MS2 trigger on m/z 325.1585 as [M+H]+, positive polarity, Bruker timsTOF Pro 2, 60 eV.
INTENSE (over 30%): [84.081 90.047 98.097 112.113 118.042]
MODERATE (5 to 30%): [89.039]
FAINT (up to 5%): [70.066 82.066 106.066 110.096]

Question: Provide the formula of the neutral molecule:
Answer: C16H24N2O3S
Question: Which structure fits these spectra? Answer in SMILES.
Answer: CCN1CCCC1CNC(=O)c1ccc(CS(C)(=O)=O)cc1
Question: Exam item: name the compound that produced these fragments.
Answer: N-[(1-ethylpyrrolidin-2-yl)methyl]-4-(methanesulfonylmethyl)benzamide
